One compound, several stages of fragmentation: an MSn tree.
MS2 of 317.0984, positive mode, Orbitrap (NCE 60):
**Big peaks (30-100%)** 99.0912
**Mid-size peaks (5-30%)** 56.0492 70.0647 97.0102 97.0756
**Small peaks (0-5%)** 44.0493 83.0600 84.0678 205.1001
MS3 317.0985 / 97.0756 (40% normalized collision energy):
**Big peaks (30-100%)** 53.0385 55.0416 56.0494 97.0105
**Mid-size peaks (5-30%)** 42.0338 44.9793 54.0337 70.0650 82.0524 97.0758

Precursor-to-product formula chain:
C13H21N2O3S2+, minus C8H12O3S2 gives C5H9N2+
adduct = [M+H]+
formula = C13H20N2O3S2
smiles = CCCS(=O)(=O)N1CCN(CC(=O)c2cccs2)CC1
